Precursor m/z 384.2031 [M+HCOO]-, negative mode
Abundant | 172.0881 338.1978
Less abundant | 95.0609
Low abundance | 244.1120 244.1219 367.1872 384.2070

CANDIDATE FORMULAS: C16H31F2NO2S (+1.6 ppm), C19H25N5O (-3.0 ppm), C12H27F2N7S (+9.5 ppm); 22 CHNOPSFCl formulas within 10 ppm
FORMULA: C19H25N5O
PRECURSOR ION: C20H26N5O3-
NEUTRAL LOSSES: CH2O2 (formic acid from the adduct) to 338.1978
SMILES: Cc1cc(C)n(-c2ccc(CNC(=O)NCC3CC=CCC3)cn2)n1
INSTRUMENT: Bruker timsTOF Pro 2
COLLISION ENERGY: stepped 20/40/60 eV
CCS: 205.1
